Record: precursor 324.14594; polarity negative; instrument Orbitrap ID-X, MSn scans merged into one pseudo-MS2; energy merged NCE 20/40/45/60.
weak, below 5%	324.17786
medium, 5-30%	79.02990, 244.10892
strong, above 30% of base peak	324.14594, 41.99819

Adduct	[M-H]-
Formula	C17H19N5O2
Smiles	NC(=O)c1ccc(N2CCCCC2)c(NC(=O)c2ccnnc2)c1
